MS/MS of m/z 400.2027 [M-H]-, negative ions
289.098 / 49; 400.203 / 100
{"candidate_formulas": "C25H27N3O2 (-0.9 ppm), C15H33F2N5OS2 (+1.3 ppm), C20H30F3N3S (-3.2 ppm), C19H32ClN3O4 (+4.6 ppm); 37 CHNOPSFCl formulas within 5 ppm", "formula": "C25H27N3O2", "fragments": "289.098 C18H13N2O2-", "smiles": "Cc1nc2ccccc2cc1C(=O)NC1CC2(CCN(C)CC2)Oc2ccccc21", "instrument": "Orbitrap ID-X", "collision_energy": "NCE 20%"}
